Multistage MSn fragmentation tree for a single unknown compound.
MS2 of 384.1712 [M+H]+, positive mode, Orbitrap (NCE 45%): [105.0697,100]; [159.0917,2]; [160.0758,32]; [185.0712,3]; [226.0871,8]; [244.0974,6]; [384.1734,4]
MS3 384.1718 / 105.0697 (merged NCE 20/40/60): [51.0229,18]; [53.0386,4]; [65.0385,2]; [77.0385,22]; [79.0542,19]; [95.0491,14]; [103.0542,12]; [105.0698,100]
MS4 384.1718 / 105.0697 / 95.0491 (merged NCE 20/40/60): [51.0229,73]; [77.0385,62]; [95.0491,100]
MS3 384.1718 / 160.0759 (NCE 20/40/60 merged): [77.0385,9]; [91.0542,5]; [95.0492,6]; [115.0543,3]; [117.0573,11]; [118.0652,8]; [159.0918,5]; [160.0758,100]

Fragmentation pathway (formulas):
C24H22N3O2+, minus C16H13N3O2 gives C8H9+
FORMULA: C24H21N3O2
SMILES: Cc1cc(NC(=O)c2cccn(Cc3ccccc3C)c2=O)c2ccccc2n1
